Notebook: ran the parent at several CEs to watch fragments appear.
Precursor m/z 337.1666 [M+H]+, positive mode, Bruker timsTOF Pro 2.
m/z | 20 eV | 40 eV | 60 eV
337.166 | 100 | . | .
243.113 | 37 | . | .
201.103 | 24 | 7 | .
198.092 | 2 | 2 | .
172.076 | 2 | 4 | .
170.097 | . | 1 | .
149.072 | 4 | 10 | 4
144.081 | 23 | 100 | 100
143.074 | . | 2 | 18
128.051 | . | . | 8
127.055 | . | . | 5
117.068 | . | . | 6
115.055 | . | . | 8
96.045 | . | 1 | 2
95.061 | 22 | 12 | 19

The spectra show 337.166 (C19H21N4O2+) as the strongest signal at low energy, with 144.081 (C10H10N+) taking its place at high energy.
{"formula": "C19H20N4O2", "smiles": "Cc1cn(CC(=O)NCCC(=O)Nc2cccnc2)c2ccccc12"}
